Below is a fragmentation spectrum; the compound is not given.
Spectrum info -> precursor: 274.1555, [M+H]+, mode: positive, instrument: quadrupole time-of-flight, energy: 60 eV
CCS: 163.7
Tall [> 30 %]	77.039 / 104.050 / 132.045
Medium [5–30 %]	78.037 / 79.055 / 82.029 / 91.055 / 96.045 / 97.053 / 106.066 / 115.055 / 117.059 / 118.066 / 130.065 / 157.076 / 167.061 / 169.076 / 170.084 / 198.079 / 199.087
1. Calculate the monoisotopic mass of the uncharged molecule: 273.1477
2. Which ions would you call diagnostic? 91.055 = benzyl/tropylium, 77.039 = phenyl
3. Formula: C15H19N3O2
4. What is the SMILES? CCNCc1cccc(NC(=O)Cc2cc(C)on2)c1
